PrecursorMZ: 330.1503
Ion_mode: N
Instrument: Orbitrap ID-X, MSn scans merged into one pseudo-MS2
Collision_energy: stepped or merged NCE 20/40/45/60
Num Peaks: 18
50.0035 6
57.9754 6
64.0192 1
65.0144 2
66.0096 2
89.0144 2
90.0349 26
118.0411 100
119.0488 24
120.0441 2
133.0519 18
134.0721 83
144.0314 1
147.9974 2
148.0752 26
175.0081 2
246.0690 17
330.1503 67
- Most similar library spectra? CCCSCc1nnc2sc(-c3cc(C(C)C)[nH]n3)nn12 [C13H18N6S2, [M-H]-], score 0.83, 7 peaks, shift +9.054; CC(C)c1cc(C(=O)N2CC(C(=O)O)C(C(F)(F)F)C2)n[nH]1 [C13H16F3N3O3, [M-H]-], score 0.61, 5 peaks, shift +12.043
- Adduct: [M-H]-
- Candidate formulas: C15H21N7S (-1.0 ppm), C14H25N3O4S (+3.0 ppm), C11H24ClF2N5O2 (-3.3 ppm), C12H22FN7OS (-4.5 ppm); 22 CHNOPSFCl formulas within 5 ppm
- Formula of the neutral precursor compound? C15H21N7S
- Substructures: tertiary amine; piperidine; pyrazole
- Connectivity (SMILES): CC(C)c1cc(-c2nn3c(CN4CCCCC4)nnc3s2)n[nH]1
